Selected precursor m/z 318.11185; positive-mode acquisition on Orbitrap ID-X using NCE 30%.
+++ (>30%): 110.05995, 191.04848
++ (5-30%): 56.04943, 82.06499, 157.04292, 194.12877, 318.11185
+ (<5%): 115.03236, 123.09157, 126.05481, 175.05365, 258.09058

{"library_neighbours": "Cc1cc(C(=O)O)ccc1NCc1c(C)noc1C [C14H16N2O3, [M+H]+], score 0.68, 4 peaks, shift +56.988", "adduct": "[M+H]+", "neutral_mass": "317.1045", "candidate_formulas": "C12H19N3O5S (+0.1 ppm), C18H17F2NS (-1.3 ppm), C11H21ClFNO6 (+1.4 ppm), C15H18F3NOS (-4.9 ppm); 27 CHNOPSFCl formulas within 5 ppm", "formula": "C12H19N3O5S", "fragments": "157.04292 C6H9N2OS+, 110.05995 C6H8NO+, 56.04943 C3H6N+", "smiles": "CCn1cc(S(=O)(=O)N2CCOC(CC(=O)O)C2)nc1C"}
